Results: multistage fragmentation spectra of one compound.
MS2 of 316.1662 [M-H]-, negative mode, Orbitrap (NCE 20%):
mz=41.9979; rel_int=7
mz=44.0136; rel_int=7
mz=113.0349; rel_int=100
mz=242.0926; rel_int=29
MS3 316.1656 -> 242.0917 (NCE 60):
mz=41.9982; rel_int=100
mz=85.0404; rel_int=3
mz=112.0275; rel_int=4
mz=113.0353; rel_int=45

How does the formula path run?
C17H22N3O3- -(C4H10O)-> C13H12N3O2-
formula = C17H23N3O3
name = Tert-butyl N-[2-(1H-indol-3-yl)-1-(methylcarbamoyl)ethyl]carbamate
smiles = CNC(=O)C(Cc1c[nH]c2ccccc12)NC(=O)OC(C)(C)C
